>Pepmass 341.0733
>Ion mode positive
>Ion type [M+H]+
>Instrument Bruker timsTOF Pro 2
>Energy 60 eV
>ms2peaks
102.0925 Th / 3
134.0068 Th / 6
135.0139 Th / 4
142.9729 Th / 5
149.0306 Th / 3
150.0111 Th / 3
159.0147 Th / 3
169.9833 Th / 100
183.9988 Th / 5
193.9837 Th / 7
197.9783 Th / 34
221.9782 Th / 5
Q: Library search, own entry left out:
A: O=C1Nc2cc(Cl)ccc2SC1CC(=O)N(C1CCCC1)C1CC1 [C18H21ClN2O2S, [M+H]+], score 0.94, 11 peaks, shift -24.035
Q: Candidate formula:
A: C15H17ClN2O3S
Q: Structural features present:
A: amide; lactam; thioether; benzene ring; morpholine; aryl chloride
Q: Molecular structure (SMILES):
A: CC1COCCN1C(=O)CC1Sc2ccc(Cl)cc2NC1=O
